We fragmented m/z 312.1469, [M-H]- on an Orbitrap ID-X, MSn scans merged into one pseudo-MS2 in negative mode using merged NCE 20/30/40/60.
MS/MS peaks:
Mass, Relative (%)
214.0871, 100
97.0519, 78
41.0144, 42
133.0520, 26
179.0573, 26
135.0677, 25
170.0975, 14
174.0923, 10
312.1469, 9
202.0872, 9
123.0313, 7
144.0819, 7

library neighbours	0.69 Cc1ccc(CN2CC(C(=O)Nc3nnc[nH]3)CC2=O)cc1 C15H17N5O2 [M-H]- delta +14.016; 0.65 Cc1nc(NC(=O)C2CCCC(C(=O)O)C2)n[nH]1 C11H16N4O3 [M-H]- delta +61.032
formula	C16H19N5O2
rdbe	10
smiles	CCc1ccccc1N1CC(C(=O)Nc2n[nH]c(C)n2)CC1=O
